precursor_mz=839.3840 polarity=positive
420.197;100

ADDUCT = [2M+H]+
NEUTRAL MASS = 419.1879
FORMULA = C21H29N3O4S
RDBE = 9
INSTRUMENT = Bruker timsTOF Pro 2
COLLISION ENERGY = 20 eV
CCS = 281.1
